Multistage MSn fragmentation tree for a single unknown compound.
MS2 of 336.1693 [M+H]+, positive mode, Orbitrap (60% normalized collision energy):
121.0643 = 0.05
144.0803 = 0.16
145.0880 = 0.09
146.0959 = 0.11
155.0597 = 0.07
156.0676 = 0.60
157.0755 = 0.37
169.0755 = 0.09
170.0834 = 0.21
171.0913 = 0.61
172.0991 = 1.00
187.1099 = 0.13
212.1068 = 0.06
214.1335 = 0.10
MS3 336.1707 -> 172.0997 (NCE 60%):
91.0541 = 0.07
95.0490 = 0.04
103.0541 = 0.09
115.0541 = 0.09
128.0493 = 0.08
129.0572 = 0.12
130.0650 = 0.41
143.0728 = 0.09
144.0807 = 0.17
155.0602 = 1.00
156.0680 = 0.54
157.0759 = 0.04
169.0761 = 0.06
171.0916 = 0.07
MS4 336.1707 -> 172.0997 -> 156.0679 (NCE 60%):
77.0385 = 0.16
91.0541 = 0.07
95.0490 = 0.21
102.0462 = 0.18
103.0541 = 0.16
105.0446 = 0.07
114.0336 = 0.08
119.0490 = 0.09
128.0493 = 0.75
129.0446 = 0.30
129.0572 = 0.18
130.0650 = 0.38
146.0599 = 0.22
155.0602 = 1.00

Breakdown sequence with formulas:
C20H22N3O2+ -(C9H10NO2)-> C11H12N2+ -(CH4)-> C10H8N2+
{"formula": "C20H21N3O2", "smiles": "Cc1c(C=NNC(=O)C(C)Oc2ccccc2)c2ccccc2n1C"}
